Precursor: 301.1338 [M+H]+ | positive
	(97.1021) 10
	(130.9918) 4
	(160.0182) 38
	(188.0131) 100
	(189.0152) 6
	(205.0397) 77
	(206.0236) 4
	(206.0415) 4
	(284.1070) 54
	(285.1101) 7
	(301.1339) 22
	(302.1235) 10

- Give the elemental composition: C12H20N4O3S
- SMILES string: NS(=O)(=O)c1cnn(CC(=O)NC2CCCCCC2)c1
- Instrument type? Bruker timsTOF Pro 2
- Energy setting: 20/40/60 eV combined
- Collision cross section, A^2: 179.8
